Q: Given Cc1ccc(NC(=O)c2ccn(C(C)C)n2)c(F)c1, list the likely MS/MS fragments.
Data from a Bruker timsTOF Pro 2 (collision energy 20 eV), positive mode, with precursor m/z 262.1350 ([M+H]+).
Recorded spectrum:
> 30 %: 137.0718 [C7H9N2O+]
5–30 %: 95.0245 [C4H3N2O+]
Collision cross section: 160.5
